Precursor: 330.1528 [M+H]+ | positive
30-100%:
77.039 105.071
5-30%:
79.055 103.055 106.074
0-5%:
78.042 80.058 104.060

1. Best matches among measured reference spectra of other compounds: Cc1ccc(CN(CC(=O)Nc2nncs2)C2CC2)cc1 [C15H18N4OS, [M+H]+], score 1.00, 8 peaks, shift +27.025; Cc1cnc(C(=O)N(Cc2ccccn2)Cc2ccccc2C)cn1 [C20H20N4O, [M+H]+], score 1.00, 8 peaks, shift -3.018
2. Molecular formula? C19H23NO2S
3. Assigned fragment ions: 105.071 C8H9+, 103.055 C8H7+, 79.055 C6H7+, 77.039 C6H5+
4. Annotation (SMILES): Cc1ccc(CS(=O)CC(=O)NCCc2ccccc2C)cc1
5. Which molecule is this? N-[2-(2-methylphenyl)ethyl]-2-[(4-methylphenyl)methanesulfinyl]acetamide
6. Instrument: Bruker timsTOF Pro 2
7. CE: 60 eV
8. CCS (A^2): 174.9
